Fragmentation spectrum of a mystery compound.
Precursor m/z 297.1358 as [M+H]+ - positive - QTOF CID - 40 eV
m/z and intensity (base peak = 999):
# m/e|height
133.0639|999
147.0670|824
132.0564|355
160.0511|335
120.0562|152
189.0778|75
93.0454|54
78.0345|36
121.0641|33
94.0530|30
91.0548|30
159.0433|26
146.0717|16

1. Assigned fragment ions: 147.0670 C7H7N4+; 133.0639 C9H9O+; 132.0564 C7H6N3+
2. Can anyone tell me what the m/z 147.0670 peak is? C7H7N4+
3. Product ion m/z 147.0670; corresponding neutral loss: C9H10O2
4. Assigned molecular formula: C16H16N4O2
5. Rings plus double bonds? 11
6. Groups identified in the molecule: amide, benzene ring, pyridine
7. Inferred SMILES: Cc1ccccc1OCC(=O)NCc1nnc2ccccn12
